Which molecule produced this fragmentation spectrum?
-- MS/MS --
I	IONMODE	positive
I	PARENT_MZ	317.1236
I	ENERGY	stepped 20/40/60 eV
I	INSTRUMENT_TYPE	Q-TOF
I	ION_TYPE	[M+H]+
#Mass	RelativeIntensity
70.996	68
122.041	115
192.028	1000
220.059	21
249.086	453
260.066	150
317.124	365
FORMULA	C16H17FN4S
SMILES	c1ccn(CC(C)NCc2csc(-c3ccccc3F)n2)n1
